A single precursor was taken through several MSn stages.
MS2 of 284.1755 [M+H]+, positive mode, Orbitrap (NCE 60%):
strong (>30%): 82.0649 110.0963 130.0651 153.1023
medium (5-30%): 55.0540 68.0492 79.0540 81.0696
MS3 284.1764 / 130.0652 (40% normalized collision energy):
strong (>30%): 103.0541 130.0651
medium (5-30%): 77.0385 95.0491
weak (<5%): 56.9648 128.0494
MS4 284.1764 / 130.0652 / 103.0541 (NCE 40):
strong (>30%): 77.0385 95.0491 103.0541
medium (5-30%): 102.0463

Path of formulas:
C17H22N3O+, minus C8H14N2O gives C9H8N+, minus CHN gives C8H7+
{"formula": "C17H21N3O", "smiles": "O=C(Cc1c[nH]c2ccccc12)NC1CN2CCC1CC2"}
